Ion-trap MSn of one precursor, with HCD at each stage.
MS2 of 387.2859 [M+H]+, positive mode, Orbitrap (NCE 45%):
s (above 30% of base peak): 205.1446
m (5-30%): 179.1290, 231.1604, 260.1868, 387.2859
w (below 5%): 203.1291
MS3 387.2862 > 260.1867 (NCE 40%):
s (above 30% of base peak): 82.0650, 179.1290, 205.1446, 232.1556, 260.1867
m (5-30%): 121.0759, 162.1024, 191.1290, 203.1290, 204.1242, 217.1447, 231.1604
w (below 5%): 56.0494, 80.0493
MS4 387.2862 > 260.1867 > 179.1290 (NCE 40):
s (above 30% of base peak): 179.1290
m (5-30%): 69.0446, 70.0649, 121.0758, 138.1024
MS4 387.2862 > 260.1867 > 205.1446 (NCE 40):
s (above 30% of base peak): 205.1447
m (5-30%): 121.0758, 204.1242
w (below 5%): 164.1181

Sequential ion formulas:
C21H35N6O+ -(C7H13NO)-> C14H22N5+ -(C5H7N)-> C9H15N4+
C21H35N6O+ -(C7H13NO)-> C14H22N5+ -(C3H5N)-> C11H17N4+
Formula: C21H34N6O
Smiles: Cc1nc(N2CCCC2)cc(N2CCN(CC(=O)N3CCCCCC3)CC2)n1
Name: 1-(azepan-1-yl)-2-{4-[2-methyl-6-(pyrrolidin-1-yl)pyrimidin-4-yl]piperazin-1-yl}ethan-1-one
